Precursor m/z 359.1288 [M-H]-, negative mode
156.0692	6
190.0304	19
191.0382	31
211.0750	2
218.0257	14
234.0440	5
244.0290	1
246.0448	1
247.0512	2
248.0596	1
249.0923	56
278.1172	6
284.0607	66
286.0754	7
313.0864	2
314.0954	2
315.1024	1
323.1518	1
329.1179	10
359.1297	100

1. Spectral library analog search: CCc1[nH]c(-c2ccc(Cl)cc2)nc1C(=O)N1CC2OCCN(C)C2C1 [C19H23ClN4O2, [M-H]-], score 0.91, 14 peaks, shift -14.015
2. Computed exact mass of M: 360.1353
3. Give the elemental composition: C18H21ClN4O2
4. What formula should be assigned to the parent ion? C18H20ClN4O2-
5. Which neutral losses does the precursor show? CH2O (formaldehyde) to 329.1179
6. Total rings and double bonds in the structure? 10
7. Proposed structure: Cc1[nH]c(-c2cccc(Cl)c2)nc1C(=O)N1CC2OCCN(C)C2C1
8. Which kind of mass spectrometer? Bruker timsTOF Pro 2
9. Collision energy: 40 eV
10. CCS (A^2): 190.9
